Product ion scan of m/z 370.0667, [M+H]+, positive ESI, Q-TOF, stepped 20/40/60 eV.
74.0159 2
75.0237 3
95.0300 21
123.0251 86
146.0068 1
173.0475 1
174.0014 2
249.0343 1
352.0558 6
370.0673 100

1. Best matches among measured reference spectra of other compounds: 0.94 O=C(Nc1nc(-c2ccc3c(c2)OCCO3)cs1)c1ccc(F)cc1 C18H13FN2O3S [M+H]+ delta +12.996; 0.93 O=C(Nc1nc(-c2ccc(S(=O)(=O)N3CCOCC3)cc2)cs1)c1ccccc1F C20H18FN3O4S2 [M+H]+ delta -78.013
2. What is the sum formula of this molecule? C18H12FN3O3S
3. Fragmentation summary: 352.0558 C18H11FN3O2S+; 123.0251 C7H4FO+; 95.0300 C6H4F+
4. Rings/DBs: 14
5. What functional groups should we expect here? amide; lactam; benzene ring; thiazole; aryl fluoride
6. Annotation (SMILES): O=C1COc2ccc(-c3csc(NC(=O)c4ccccc4F)n3)cc2N1
